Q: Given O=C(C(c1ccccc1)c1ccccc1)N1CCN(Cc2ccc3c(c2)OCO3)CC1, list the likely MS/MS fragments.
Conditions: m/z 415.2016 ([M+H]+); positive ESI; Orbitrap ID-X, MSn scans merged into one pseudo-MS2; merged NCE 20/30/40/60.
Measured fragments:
# >30%
51.0229 [C4H3+] / 77.0385 [C6H5+] / 135.0439 [C8H7O2+]
# 5-30%
79.0542 [C6H7+] / 95.0491 [C6H7O+] / 105.0335 [C7H5O+]
# <5%
105.0446 [C6H5N2+]
